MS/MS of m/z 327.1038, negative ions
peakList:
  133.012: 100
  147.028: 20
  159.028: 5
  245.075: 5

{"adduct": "[M-H]-", "formula": "C15H16N6OS", "smiles": "O=C(c1cc2ccccc2s1)N1CCN(Cc2nnn[nH]2)CC1", "instrument": "Bruker timsTOF Pro 2", "collision_energy": "40 eV", "ccs": "186.0"}
